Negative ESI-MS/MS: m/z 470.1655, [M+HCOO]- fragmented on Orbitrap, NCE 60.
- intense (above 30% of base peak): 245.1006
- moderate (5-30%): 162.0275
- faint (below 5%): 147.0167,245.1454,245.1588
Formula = C19H22F3N5O3
Smiles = COc1ccc(NC(=O)N2CCC(Nc3cc(C(F)(F)F)ncn3)CC2)cc1OC
